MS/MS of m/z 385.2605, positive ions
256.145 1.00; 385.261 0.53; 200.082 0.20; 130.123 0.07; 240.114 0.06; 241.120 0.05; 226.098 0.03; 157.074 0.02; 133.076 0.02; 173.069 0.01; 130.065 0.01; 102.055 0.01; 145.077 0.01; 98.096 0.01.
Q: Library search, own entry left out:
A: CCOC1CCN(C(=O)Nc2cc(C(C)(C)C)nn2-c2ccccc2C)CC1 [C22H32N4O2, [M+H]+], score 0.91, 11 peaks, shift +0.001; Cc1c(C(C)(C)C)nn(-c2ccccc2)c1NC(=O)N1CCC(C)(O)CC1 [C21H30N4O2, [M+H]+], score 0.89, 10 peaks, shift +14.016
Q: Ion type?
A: [M+H]+
Q: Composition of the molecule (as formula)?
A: C22H32N4O2
Q: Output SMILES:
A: COCC1CCCN(C(=O)Nc2cc(C(C)(C)C)nn2-c2ccccc2C)C1
Q: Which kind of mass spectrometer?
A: Bruker timsTOF Pro 2
Q: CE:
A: 20/40/60 eV combined
Q: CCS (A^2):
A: 197.0
